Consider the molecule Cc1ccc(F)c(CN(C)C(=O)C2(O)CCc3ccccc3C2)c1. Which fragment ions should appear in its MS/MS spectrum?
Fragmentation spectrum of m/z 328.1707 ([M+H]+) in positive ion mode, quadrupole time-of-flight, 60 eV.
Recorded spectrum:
peak_list = {77.040: 165, 97.046: (57, "C6H6F+"), 103.055: 237, 121.045: (21, "C8H6F+"), 123.061: (999, "C8H8F+")}
CCS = 177.0
